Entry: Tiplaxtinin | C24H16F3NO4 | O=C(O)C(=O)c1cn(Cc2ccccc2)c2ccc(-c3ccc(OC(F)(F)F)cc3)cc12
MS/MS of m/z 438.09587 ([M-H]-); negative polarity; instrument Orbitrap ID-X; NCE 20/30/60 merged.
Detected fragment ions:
[366.10957,100]; [84.99021,97]; [438.09479,23]
[410.09965,4]; [297.11417,4]; [296.10673,3]
[288.06369,2]
